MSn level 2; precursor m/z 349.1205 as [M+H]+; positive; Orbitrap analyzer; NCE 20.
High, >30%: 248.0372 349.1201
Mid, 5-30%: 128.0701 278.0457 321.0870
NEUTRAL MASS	348.1144
CANDIDATE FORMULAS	C18H21FN2S2 (+0.6 ppm), C12H18ClF5N4 (-2.3 ppm), C17H20N2O4S (-3.3 ppm); 46 CHNOPSFCl formulas within 5 ppm
FORMULA	C17H20N2O4S
SMILES	O=S(=O)(c1ccc(C)cc1)n1ccc(C(=O)N2CCC(CO)C2)c1
